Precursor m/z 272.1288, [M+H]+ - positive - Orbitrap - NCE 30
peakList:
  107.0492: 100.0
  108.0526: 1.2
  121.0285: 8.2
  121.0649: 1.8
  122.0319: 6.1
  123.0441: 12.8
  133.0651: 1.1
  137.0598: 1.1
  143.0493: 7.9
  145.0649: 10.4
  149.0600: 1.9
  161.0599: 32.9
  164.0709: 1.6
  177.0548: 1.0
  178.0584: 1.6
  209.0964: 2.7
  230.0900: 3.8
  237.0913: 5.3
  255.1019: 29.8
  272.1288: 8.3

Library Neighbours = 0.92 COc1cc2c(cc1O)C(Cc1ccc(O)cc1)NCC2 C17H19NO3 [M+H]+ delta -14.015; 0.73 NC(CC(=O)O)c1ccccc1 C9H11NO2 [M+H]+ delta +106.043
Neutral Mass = 271.1208
Formula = C16H17NO3
Class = Organoheterocyclic compounds > Isoquinolines and derivatives > Benzylisoquinolines
Groups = phenol, secondary amine, benzene ring
Name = Norcoclaurine
Smiles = Oc1ccc(CC2NCCc3cc(O)c(O)cc32)cc1
